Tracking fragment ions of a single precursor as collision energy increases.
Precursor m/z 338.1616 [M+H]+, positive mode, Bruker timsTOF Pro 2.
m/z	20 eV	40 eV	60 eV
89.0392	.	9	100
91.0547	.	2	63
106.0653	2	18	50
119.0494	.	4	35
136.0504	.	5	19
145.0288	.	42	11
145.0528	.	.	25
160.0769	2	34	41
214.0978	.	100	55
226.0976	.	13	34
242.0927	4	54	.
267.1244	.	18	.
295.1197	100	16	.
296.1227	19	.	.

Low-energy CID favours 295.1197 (C16H15N4O2+), whereas high-energy CID favours 89.0392 (C7H5+).
Neutral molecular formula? C18H19N5O2. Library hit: N-[1-(2-cyanoethyl)-5-methyl-1H-pyrazol-3-yl]-2-methyl-1-oxo-1,2,3,4-tetrahydroisoquinoline-4-carboxamide. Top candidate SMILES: Cc1cc(NC(=O)C2CN(C)C(=O)c3ccccc32)nn1CCC#N.
